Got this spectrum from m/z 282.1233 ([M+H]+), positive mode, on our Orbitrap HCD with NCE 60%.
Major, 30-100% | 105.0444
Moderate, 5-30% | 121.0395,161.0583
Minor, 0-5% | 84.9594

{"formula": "C16H15N3O2", "smiles": "Cc1cc(C)cc(OCc2nc(-c3cccnc3)no2)c1"}
